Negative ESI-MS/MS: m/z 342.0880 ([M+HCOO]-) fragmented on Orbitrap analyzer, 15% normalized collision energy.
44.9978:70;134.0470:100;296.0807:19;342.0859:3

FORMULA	C11H15N5O3S
PRECURSOR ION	C12H16N5O5S-
FRAGMENTS	134.0470 C5H4N5-
DIAGNOSTIC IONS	134.0470 = deprotonated adenine
RDBE	7
GROUPS	alcohol; thioether; imidazole; pyrimidine
NAME	2-(6-aminopurin-9-yl)-5-(methylsulfanylmethyl)oxolane-3,4-diol
SMILES	CSCC1OC(n2cnc3c(N)ncnc32)C(O)C1O
REPORTED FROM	Homo sapiens, Ephedra distachya and others
